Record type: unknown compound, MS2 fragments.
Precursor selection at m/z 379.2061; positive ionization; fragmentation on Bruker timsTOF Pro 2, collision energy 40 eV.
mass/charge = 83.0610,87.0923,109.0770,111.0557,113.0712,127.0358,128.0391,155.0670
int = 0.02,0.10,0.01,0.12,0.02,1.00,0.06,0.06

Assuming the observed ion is [M+H]+, M is 379.2061 - 1.0073 = 378.1988 Da.
Of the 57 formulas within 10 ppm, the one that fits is C18H24F2N6O (+2.3 ppm, RDBE 9).
Assigned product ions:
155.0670 C9H9F2+, loss of C9H16N6O
127.0358 C7H5F2+, loss of C11H20N6O
111.0557 C5H7N2O+, loss of C13H18F2N4
87.0923 C4H11N2+, loss of C14H14F2N4O
Hence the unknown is CCC(c1ccc(F)cc1F)N1CCN(C(=O)c2cn(CCN)nn2)CC1, corresponding to C18H24F2N6O.
